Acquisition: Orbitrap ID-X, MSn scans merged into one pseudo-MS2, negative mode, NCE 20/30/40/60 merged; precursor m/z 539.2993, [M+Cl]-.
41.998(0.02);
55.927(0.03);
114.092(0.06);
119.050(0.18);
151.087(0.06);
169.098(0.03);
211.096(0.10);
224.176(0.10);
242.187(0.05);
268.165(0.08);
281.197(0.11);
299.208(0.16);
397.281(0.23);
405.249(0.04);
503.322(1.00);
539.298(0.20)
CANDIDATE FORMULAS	C27H47ClF2N2O2 (+1.0 ppm), C27H44N4O5 (-2.5 ppm), C23H40F4N8 (-2.6 ppm); 48 CHNOPSFCl formulas within 5 ppm
FORMULA	C27H44N4O5
FRAGMENTS	503.322 C27H43N4O5-, 397.281 C20H37N4O4-, 299.208 C14H27N4O3-, 281.197 C14H25N4O2-, 268.165 C13H22N3O3-, 224.176 C12H22N3O-, 119.050 C8H7O-, 114.092 C6H12NO-
SMILES	CCCCCC(=O)NC(Cc1ccc(O)cc1)C(=O)NC(C(=O)NCCCCCC(N)=O)C(C)CC
NAME	dihexa
